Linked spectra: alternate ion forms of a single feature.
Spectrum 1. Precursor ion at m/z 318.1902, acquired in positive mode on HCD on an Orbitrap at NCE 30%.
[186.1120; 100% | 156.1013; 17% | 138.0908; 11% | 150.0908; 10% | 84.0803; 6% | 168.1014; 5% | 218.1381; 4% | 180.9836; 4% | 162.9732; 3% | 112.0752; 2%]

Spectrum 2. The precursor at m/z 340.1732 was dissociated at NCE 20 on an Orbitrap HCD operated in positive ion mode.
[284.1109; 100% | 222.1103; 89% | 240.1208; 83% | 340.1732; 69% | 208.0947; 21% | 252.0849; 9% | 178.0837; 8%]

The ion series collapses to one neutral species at 317.1829 from 318.1902 as [M+H]+; 317.1840 from 340.1732 as [M+Na]+.
formula	C15H27NO6
fragments	from the [M+Na]+ precursor, 284.1109 C11H19NNaO6+, 252.0849 C10H15NNaO5+, 240.1208 C10H19NNaO4+, 222.1103 C10H17NNaO3+, 208.0947 C9H15NNaO3+
smiles	C1CCN(C(=O)OC(C)(C)C)C1C(OCOC)C(C)C(=O)O
name	Monomethyl auristatin E intermediate-2
